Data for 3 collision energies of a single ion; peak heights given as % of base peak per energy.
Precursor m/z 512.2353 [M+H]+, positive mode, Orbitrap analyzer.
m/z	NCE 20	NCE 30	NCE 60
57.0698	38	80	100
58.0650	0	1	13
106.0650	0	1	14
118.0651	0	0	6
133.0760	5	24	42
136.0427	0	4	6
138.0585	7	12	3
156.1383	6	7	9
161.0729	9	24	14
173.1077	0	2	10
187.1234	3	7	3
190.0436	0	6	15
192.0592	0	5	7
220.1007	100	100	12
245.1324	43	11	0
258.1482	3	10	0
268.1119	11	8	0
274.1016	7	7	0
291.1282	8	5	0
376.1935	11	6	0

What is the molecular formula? C23H37N5O4S2
Chemical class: Benzenoids > Benzene and substituted derivatives
What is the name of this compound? Litronesib
Structural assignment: CCNCCS(=O)(=O)NCC1(c2ccccc2)SC(NC(=O)C(C)(C)C)=NN1C(=O)C(C)(C)C
